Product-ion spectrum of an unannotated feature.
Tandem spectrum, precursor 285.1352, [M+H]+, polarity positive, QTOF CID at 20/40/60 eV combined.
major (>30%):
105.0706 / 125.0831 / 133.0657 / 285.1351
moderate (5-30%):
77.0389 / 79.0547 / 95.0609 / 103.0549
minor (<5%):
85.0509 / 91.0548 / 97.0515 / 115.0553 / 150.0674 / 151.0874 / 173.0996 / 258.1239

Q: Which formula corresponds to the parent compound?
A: C15H16N4O2
Q: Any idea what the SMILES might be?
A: O=C(Nc1nncn1C1CC1)C1CCOc2ccccc21
